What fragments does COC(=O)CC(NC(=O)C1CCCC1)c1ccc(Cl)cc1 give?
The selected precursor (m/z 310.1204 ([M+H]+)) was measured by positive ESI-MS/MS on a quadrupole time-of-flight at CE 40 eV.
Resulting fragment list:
155.026 100
69.070 25
114.092 24
140.027 12
165.010 10
91.054 9
137.015 4
97.065 3
